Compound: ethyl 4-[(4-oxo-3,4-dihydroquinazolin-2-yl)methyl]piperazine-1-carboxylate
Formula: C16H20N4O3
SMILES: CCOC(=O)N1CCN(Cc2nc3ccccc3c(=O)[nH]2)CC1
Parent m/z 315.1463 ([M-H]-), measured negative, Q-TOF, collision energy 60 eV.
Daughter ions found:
145.039:5 157.040:6 158.047:100 159.055:10 184.050:4 186.066:11 243.125:5
Collision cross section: 181.9
